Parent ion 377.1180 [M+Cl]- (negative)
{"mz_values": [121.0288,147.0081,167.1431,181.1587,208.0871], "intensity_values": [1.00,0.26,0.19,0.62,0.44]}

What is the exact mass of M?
342.1481
Which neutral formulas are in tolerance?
C21H18N4O (+1.6 ppm), C10H21ClF2N8O (-2.6 ppm), C11H19FN10S (-3.8 ppm); 29 CHNOPSFCl formulas within 5 ppm
Top-ranked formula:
C21H18N4O
Structure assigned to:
1-BENZYL-3-{2-PHENYLIMIDAZO[1,2-A]PYRIDIN-3-YL}UREA
Structure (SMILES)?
C(NC(=O)Nc1c(-c2ccccc2)nc2ccccn12)c1ccccc1
MS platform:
Orbitrap ID-X
CE:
60% (normalized)
